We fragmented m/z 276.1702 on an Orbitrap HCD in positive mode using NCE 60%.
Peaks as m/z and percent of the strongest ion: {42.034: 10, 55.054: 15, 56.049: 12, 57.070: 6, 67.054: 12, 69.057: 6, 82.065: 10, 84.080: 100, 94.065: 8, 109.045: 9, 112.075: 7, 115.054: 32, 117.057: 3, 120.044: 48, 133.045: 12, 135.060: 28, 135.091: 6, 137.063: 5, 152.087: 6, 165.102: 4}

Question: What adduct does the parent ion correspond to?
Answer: [M+H]+
Question: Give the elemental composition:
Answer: C15H21N3O2
Question: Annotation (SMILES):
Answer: CCNC(=O)c1ccc(NC(=O)C2(C)CCNC2)cc1
